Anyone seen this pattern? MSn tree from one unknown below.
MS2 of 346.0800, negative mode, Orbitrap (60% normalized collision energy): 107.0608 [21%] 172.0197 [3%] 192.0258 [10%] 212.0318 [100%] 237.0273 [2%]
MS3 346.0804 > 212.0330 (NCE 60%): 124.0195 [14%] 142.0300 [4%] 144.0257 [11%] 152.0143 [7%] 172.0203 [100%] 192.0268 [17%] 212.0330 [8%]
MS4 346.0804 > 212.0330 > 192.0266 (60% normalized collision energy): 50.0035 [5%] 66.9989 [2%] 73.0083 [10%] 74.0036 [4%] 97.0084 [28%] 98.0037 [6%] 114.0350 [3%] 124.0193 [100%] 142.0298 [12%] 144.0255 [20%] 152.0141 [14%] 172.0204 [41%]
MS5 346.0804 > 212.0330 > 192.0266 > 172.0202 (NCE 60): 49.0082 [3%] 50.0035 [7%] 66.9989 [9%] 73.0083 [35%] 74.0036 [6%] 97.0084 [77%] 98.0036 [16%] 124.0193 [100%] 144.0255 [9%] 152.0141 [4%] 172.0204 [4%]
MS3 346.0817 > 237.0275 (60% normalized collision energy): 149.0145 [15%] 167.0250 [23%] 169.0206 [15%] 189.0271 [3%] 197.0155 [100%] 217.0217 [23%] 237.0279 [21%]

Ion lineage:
C17H11F3N3O2- -(C7H6N2O)-> C10H5F3NO- -(FH)-> C10H4F2NO- -(FH)-> C10H3FNO-
{"adduct": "[M-H]-", "formula": "C17H12F3N3O2", "smiles": "Cc1ccnc(NC(=O)c2c[nH]c3c(C(F)(F)F)cccc3c2=O)c1", "name": "4-hydroxy-N-(4-methylpyridin-2-yl)-8-(trifluoromethyl)quinoline-3-carboxamide"}
